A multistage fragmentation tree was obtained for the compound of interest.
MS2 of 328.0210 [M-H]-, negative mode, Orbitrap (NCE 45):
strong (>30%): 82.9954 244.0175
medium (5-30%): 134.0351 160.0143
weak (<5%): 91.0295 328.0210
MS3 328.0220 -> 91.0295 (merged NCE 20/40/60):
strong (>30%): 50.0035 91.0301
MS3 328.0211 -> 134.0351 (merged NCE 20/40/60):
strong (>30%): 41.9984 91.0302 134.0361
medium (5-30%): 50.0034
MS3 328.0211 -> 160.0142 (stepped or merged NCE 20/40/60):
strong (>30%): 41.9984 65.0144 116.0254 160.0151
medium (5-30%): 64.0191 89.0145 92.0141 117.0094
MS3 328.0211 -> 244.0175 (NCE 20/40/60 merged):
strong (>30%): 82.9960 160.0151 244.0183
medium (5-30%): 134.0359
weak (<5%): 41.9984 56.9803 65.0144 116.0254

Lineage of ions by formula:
C15H10N3O2S2- -(C10H7NO2S2)-> C5H3N2-
C15H10N3O2S2- -(C9H6OS2)-> C6H4N3O-
C15H10N3O2S2- -(C8H8S2)-> C7H2N3O2-
C15H10N3O2S2- -(C4H4S)-> C11H6N3O2S-
Q: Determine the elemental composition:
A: C15H11N3O2S2
Q: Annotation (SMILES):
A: O=C(Nc1cccc(NC(=O)c2cccs2)n1)c1cccs1
